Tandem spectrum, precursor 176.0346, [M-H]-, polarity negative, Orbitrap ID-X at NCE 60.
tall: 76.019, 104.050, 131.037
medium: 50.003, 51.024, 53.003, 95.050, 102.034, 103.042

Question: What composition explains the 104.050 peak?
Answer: C7H6N-
Question: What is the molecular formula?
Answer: C9H7NO3
Question: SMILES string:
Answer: O=C(O)c1ccc(-c2ccco2)[nH]1
